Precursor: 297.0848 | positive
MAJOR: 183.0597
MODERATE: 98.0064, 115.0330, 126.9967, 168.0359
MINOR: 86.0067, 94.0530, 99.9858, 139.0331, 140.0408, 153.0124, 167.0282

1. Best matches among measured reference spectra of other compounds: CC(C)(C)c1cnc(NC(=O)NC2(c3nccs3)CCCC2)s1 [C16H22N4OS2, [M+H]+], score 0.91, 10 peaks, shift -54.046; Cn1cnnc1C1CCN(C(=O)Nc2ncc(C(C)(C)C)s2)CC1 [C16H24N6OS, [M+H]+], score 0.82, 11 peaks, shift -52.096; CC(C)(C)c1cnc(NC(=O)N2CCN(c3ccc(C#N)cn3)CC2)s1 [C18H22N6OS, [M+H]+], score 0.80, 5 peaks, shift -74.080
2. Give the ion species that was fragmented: [M+H]+
3. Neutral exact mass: 296.0766
4. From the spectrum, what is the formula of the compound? C12H16N4OS2
5. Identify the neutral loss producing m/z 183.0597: C4H6N2S
6. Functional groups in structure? urea, thiazole
7. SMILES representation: CC(C)(C)c1cnc(NC(=O)NCc2nccs2)s1
8. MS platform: Bruker timsTOF Pro 2
9. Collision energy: stepped 20/40/60 eV
10. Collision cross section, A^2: 168.0
